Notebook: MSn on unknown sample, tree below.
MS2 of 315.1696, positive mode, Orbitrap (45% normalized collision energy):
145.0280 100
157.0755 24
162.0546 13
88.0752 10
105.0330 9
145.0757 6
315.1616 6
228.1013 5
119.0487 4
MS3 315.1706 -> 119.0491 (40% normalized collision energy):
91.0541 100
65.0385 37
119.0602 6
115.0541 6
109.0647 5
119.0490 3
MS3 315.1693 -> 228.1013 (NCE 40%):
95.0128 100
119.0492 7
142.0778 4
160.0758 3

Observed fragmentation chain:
C18H23N2O3+ -(C4H9NO)-> C14H14NO2+
1. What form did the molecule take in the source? [M+H]+
2. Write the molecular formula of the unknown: C18H22N2O3
3. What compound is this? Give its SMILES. Cc1ccc(C(CNC(=O)c2ccco2)N2CCOCC2)cc1
4. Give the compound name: N-(2-morpholino-2-(p-tolyl)ethyl)furan-2-carboxamide
